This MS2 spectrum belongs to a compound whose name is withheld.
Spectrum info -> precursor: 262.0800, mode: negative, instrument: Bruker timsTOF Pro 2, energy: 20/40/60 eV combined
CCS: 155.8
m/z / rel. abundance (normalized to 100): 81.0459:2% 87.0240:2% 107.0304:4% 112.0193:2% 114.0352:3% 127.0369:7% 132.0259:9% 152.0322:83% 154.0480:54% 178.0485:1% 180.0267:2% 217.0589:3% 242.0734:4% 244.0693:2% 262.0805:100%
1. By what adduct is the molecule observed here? [M-H]-
2. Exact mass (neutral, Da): 263.0870
3. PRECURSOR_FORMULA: C13H10F2N3O-
4. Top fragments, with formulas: 154.0480 C8H6F2N-, 152.0322 C8H4F2N-, 132.0259 C8H3FN-
5. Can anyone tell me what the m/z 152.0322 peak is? C8H4F2N-
6. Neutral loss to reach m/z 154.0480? C5H4N2O
7. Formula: C13H11F2N3O
8. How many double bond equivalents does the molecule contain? 9
9. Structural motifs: amide, benzene ring, pyrazole, aryl fluoride
10. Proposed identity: 4,6-difluoro-1-(3-methyl-1H-pyrazole-5-carbonyl)-2,3-dihydro-1H-indole
11. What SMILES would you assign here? Cc1cc(C(=O)N2CCc3c(F)cc(F)cc32)[nH]n1
